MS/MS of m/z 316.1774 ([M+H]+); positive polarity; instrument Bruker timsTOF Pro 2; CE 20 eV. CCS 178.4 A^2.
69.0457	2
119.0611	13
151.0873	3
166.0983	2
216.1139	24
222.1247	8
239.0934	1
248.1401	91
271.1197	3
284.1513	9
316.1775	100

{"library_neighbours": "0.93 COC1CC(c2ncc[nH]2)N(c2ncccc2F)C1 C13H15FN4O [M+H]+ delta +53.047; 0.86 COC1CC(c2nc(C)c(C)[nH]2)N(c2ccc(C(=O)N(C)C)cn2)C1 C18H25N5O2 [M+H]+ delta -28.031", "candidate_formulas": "C16H21N5O2 (+1.9 ppm), C14H26N3O3P (-3.3 ppm), C11H21F4N5O (+6.0 ppm), C10H26ClN5O4 (+8.9 ppm); 24 CHNOPSFCl formulas within 10 ppm", "formula": "C16H21N5O2", "neutral_losses": "CH4O (methanol) to 284.1513; C2H7N (dimethylamine or ethylamine) to 271.1197", "smiles": "CCNC(=O)c1ccc(N2CC(OC)CC2c2ncc[nH]2)nc1", "name": "N-ethyl-6-[(4R)-2-(1H-imidazol-2-yl)-4-methoxypyrrolidin-1-yl]pyridine-3-carboxamide"}
